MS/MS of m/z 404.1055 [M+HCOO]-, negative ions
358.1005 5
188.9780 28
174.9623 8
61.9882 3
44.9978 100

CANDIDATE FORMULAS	C15H22ClN3O3S (+0.7 ppm), C14H14FN9S (-1.1 ppm), C13H24ClFNO5P (+2.3 ppm), C18H18ClF4N (+2.5 ppm), C13H27ClNO4PS (-3.9 ppm); 47 CHNOPSFCl formulas within 5 ppm
FORMULA	C15H22ClN3O3S
SMILES	CCN1CCN(C(=O)NCCS(=O)(=O)c2ccc(Cl)cc2)CC1
INSTRUMENT	Orbitrap ID-X
COLLISION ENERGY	NCE 20%
